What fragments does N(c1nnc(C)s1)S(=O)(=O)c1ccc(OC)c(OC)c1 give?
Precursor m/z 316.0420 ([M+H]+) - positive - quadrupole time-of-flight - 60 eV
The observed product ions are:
66.0457: 16
77.0385: 100
79.0178: 5
79.0543: 12
92.0259: 26
94.0410: 33
95.0132: 15
107.0127: 35
110.0368: 15
121.0288: 33
122.0361: 15
125.0600: 14
CCS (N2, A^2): 170.1
